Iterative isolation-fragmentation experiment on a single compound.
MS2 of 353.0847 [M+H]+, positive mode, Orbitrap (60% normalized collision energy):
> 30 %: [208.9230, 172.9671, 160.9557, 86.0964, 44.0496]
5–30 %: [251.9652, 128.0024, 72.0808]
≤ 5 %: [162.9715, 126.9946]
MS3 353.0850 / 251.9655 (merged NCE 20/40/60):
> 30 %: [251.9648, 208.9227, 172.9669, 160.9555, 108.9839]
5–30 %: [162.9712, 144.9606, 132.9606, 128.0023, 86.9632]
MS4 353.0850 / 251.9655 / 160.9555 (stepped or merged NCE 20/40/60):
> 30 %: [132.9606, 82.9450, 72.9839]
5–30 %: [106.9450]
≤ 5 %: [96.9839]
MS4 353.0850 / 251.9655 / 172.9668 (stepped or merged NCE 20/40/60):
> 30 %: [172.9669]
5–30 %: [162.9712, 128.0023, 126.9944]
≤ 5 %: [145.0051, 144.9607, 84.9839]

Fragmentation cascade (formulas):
C14H23Cl2N2O2S+, minus C6H15N gives C8H8Cl2NO2S+
Question: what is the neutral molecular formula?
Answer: C14H22Cl2N2O2S
Question: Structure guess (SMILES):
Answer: CC(C)NCCN(C(C)C)S(=O)(=O)c1ccc(Cl)cc1Cl
